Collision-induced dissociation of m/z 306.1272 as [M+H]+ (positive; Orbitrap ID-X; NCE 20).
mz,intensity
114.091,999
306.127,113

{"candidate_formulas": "C15H19N3O2S (+0.4 ppm), C12H23ClF3NS (+2.4 ppm), C10H22F3N3S2 (-2.6 ppm); 20 CHNOPSFCl formulas within 5 ppm", "formula": "C15H19N3O2S", "precursor_ion": "C15H20N3O2S+", "smiles": "Cc1ccc(-c2nnc(SCCN3CCOCC3)o2)cc1"}
